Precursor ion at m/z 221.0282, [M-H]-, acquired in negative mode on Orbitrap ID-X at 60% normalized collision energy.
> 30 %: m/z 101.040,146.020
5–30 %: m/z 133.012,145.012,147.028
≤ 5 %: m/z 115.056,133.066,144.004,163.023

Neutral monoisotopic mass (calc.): 222.0351
Formula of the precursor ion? C11H9O3S-
What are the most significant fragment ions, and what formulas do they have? 147.028 C9H7S-; 146.020 C9H6S-; 133.012 C8H5S-
Which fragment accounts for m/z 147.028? C9H7S-
Precursor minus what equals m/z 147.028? C2H2O3
Formula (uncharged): C11H10O3S
rdbe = 7
Functional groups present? carboxylic acid, methoxy, benzene ring, thiophene
Inferred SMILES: s1c(C(=O)O)c(COC)c2ccccc12
